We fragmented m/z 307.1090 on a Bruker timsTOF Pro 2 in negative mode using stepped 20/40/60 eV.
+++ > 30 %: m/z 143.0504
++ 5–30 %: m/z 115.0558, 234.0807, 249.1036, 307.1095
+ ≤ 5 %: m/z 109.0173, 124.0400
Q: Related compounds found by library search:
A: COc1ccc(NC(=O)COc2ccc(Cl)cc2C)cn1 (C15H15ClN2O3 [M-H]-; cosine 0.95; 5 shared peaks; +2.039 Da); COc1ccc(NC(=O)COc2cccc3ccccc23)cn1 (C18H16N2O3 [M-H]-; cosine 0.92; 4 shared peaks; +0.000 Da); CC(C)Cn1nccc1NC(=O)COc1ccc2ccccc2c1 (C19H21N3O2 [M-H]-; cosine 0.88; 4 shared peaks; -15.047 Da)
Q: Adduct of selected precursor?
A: [M-H]-
Q: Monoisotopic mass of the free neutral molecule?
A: 308.1161
Q: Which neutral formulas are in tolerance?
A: C18H16N2O3 (+0.6 ppm), C13H17ClN6O (+3.4 ppm), C16H13FN6 (-7.5 ppm); 45 CHNOPSFCl formulas within 10 ppm
Q: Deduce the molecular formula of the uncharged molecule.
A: C18H16N2O3
Q: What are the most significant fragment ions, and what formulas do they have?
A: 249.1036 C16H13N2O-; 143.0504 C10H7O-; 115.0558 C9H7-
Q: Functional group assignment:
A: amide, methoxy, benzene ring, pyridine
Q: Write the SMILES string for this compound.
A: COc1ccc(NC(=O)COc2ccc3ccccc3c2)cn1
